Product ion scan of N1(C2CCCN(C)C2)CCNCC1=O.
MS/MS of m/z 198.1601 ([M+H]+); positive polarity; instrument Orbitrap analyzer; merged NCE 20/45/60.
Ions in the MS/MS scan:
42.0338  0.07
44.0495  0.04
55.0541  0.06
56.0494  0.04
70.0650  0.40
96.0807  0.04
98.0964  0.96
198.1602  1.00
